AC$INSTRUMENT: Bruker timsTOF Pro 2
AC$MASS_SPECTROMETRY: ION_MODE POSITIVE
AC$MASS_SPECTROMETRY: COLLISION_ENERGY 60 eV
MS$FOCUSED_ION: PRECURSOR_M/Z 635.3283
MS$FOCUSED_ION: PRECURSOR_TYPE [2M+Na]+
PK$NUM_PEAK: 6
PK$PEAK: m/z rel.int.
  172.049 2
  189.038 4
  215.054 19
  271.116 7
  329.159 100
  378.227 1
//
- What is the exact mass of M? 306.1692
- What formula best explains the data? C15H22N4O3
- Annotate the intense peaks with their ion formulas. 329.159 C15H22N4NaO3+; 271.116 C12H16N4NaO2+; 215.054 C8H8N4NaO2+; 189.038 C6H6N4NaO2+
- What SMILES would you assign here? CCC1(CC)C(NC(=O)c2nccnc2C(N)=O)CC1OC
